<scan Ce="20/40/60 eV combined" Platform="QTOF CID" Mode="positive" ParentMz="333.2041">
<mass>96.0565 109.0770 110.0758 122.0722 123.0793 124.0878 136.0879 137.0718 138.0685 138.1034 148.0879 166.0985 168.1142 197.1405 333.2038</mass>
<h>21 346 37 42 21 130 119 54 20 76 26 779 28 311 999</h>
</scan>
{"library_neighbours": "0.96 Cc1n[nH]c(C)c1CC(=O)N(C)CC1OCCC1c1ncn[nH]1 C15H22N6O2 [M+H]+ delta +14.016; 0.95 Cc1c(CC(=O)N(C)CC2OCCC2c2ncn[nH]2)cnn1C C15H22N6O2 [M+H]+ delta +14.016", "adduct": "[M+H]+", "formula": "C16H24N6O2", "fragments": "197.1405 C9H17N4O+, 166.0985 C8H12N3O+, 109.0770 C6H9N2+", "groups": "amide, pyrazole", "smiles": "Cc1n[nH]c(C2CCOC2CN(C)C(=O)Cc2c(C)n[nH]c2C)n1"}
